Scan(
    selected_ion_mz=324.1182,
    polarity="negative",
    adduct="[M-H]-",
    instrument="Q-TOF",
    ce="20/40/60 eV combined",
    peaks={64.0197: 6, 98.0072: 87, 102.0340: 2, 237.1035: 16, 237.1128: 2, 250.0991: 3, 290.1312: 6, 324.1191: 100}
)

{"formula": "C18H19N3OS", "name": "3-(4-cyanophenyl)-N-[cyclopropyl(5-methyl-1,3-thiazol-2-yl)methyl]propanamide", "smiles": "Cc1cnc(C(NC(=O)CCc2ccc(C#N)cc2)C2CC2)s1"}
